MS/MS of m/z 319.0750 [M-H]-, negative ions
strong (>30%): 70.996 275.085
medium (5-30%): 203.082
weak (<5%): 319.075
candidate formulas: C15H16N2O4S (-2.5 ppm), C7H18ClFN6O3S (-3.4 ppm), C12H18Cl2N4O2 (+5.0 ppm); 41 CHNOPSFCl formulas within 5 ppm
formula: C15H16N2O4S
precursor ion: C15H15N2O4S-
smiles: COc1cc(C(=O)NCc2nc(C)c(C(=O)O)s2)ccc1C
instrument: Orbitrap ID-X
collision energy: NCE 15/20/60 merged
